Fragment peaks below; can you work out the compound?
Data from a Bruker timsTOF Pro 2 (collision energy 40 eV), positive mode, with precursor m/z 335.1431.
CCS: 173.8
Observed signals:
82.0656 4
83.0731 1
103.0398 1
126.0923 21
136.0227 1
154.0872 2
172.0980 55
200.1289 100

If [M+H]+ is correct, the neutral compound is 335.1431 - 1.0073 = 334.1358 Da.
Filtering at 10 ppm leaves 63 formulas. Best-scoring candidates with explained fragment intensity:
C10H22N8OS2 +0.1 ppm, 100%
C17H22N2O3S +2.1 ppm, 100%
C13H22N2O8 -5.4 ppm, 100%
Fragments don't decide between C17H22N2O3S and C13H22N2O8 here. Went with C17H22N2O3S (+2.1 ppm, RDBE 8).
Fragments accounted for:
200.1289 C10H18NO3+, loss of C7H5NS
172.0980 C8H14NO3+, loss of C9H9NS
126.0923 C7H12NO+, loss of C10H11NO2S
82.0656 C5H8N+, loss of C12H15NO3S
Interpreted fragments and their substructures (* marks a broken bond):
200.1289 *C1CCCN1CC(C)(O)C(=O)OCC
126.0923 *C1CCCN1CC(*)(C)O
82.0656 *CN1CCCC1*
The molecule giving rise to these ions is CCOC(=O)C(C)(O)CN1CCCC1c1nc2ccccc2s1 (C17H22N2O3S).
